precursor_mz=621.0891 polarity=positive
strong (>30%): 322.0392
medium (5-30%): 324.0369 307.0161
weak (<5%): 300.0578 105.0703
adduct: [2M+Na]+
formula: C12H14ClN3O2S
precursor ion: C24H28Cl2N6NaO4S2+
smiles: CCOc1cccc(Cl)c1Cn1cnnc1S(C)=O
instrument: Bruker timsTOF Pro 2
collision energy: stepped 20/40/60 eV
ccs: 230.8
